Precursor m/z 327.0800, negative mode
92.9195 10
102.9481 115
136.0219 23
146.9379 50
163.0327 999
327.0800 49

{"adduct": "[M-H]-", "formula": "C17H16N2O3S", "fragments": "163.0327 C8H7N2S-", "smiles": "c12cc(C)ccc1nc(NC(=O)C1C3CC4OC(=O)C1C4C3)s2", "instrument": "Orbitrap ID-X", "collision_energy": "45% (normalized)"}
